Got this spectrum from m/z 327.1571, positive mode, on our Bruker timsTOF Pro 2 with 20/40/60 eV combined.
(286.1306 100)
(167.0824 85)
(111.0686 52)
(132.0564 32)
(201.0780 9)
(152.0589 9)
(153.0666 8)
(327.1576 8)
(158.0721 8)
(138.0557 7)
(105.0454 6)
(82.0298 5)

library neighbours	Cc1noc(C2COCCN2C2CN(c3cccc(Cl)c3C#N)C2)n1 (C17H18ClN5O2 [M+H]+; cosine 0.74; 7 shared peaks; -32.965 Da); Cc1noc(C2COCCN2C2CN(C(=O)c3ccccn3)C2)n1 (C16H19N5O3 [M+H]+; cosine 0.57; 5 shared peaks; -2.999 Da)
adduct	[M+H]+
formula	C16H18N6O2
fragments	286.1306 C14H16N5O2+, 201.0780 C10H9N4O+, 167.0824 C8H11N2O2+, 158.0721 C9H8N3+, 153.0666 C7H9N2O2+, 138.0557 C7H8NO2+, 132.0564 C7H6N3+, 105.0454 C6H5N2+
groups	tertiary amine; nitrile; pyridine; morpholine
smiles	Cc1noc(C2COCCN2C2CN(c3ccncc3C#N)C2)n1
